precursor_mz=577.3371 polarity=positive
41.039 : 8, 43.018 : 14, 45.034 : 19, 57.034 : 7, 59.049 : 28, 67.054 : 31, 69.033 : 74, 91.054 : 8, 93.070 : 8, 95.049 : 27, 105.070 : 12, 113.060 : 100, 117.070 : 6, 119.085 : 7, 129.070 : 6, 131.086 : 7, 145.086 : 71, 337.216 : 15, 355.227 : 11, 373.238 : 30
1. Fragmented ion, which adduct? [M+H]+
2. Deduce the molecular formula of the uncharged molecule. C32H48O9
3. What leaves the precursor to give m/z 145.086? C25H36O6
4. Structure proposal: COC1CC(OC2CCC3(C)C(CCC4C3CCC3(C)C(C5=CC(=O)OC5)C(OC(C)=O)CC43O)C2)OC(C)C1O
5. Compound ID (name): Oleandrin
6. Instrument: Orbitrap ID-X, MSn scans merged into one pseudo-MS2
7. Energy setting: merged NCE 15/20/40/60
